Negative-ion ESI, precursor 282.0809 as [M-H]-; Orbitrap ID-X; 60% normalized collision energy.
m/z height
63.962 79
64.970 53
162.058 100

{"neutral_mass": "283.0878", "candidate_formulas": "C13H17NO4S (+1.2 ppm), C12H15FN3O2P (-1.5 ppm), C13H15ClFN3O (-2.1 ppm), C8H12F3N5O3 (-3.7 ppm); 14 CHNOPSFCl formulas within 5 ppm", "formula": "C13H17NO4S", "fragments": "64.970 HO2S-; 63.962 O2S-", "smiles": "O=C(O)c1cccc(S(=O)(=O)N2CCCCCC2)c1"}
